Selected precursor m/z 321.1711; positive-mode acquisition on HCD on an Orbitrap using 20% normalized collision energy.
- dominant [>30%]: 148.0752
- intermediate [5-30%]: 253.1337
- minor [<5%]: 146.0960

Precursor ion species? [M+H]+. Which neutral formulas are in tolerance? C19H20N4O (+0.4 ppm), C11H21F5N4O (+0.8 ppm), C9H18F2N10O (+1.6 ppm); 14 CHNOPSFCl formulas within 5 ppm. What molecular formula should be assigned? C19H20N4O. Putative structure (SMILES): CN(C)c1ccc(C(=O)Nc2ccc(Cn3ccnc3)cc2)cc1.
